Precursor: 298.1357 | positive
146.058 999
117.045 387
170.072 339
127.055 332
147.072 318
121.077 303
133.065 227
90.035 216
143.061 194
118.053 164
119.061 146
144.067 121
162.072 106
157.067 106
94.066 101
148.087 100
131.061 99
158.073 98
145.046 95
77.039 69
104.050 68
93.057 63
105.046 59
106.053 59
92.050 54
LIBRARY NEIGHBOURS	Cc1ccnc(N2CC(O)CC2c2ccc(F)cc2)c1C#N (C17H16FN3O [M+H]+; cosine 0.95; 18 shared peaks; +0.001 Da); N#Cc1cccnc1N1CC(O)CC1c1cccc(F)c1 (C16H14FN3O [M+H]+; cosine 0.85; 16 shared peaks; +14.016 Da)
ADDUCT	[M+H]+
FORMULA	C17H16FN3O
PRECURSOR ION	C17H17FN3O+
SMILES	Cc1ccnc(N2CC(O)CC2c2cccc(F)c2)c1C#N
INSTRUMENT	Bruker timsTOF Pro 2
COLLISION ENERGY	60 eV
CCS	167.9
